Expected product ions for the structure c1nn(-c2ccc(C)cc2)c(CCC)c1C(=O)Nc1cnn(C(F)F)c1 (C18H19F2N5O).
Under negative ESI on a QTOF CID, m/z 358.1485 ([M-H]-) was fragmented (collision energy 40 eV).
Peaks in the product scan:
> 30 %: [199.1248 / 106.0667]
5–30 %: [92.0512 / 291.1261 [C17H15N4O-] / 92.0256 [C4H2N3-] / 112.0318 [C4H3FN3-]]
≤ 5 %: [130.0664]
